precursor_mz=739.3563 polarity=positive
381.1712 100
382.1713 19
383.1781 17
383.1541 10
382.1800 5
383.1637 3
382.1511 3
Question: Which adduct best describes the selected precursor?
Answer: [2M+Na]+
Question: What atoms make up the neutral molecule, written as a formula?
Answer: C19H26N4OS
Question: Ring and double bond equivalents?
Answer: 9
Question: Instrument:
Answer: Bruker timsTOF Pro 2
Question: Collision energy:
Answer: 20 eV
Question: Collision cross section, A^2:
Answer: 275.3
